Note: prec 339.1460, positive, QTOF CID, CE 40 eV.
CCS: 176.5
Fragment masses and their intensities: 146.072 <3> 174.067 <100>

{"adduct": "[M+H]+", "candidate_formulas": "C18H18N4O3 (+2.5 ppm), C10H22N6O5S (+4.4 ppm), C16H15FN8 (-4.9 ppm), C15H22N4O3S (-7.5 ppm); 52 CHNOPSFCl formulas within 10 ppm", "formula": "C18H18N4O3", "groups": "carboxylic acid, amide, benzene ring, pyrazole, pyrimidine", "smiles": "Cc1cc(C)n2ncc(C(=O)NCC(C(=O)O)c3ccccc3)c2n1"}
